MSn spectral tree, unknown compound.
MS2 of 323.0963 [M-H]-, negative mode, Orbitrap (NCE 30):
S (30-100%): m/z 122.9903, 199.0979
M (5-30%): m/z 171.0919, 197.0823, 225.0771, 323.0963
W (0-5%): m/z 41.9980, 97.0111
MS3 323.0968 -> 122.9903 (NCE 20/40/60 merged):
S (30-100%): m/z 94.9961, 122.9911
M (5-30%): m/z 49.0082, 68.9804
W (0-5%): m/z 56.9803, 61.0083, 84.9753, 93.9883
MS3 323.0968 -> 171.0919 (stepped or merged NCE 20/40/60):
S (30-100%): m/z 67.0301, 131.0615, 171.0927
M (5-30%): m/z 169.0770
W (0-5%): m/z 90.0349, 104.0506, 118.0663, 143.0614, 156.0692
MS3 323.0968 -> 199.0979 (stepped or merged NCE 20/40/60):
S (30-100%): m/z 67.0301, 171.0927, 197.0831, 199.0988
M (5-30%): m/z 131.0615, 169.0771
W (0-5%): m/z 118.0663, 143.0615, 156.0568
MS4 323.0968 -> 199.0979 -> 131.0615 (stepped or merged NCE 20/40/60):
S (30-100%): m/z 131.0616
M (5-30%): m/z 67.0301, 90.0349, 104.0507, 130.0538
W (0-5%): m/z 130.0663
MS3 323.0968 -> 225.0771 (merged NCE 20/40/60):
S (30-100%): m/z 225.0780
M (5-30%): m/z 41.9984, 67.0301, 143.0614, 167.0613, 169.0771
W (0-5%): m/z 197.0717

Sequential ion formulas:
C17H15N4OS- -(C11H12N4)-> C6H3OS-
C17H15N4OS- -(C6H4OS)-> C11H11N4- -(C3H4N2)-> C8H7N2-
C17H15N4OS- -(C5H6S)-> C12H9N4O-
Molecular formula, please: C17H16N4OS. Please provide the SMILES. CC(=NNC(=O)Cc1cccs1)c1ccc(-n2ccnc2)cc1.
